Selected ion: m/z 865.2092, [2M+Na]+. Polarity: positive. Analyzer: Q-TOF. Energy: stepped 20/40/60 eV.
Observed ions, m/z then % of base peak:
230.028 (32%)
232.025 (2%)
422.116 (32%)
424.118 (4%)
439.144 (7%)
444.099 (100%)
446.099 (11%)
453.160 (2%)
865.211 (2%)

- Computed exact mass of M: 421.1096
- Formula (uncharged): C22H19N3O4S
- Fragment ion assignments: 444.099 C22H19N3NaO4S+
